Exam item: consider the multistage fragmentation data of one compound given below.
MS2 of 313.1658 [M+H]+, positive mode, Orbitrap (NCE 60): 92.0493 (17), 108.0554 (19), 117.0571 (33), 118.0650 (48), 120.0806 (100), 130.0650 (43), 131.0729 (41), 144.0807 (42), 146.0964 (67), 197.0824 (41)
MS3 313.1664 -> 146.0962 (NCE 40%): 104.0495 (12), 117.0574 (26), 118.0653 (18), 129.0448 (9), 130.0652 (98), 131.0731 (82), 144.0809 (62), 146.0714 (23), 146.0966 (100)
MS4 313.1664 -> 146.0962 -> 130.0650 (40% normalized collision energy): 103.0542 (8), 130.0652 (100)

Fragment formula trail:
C17H21N4O2+ -(C7H9N3O2)-> C10H12N+ -(CH4)-> C9H8N+
1. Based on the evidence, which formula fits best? C17H20N4O2
2. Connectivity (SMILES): C1(c2ccncc2)CCCN(c2ccnc(C(=O)OCC)n2)C1
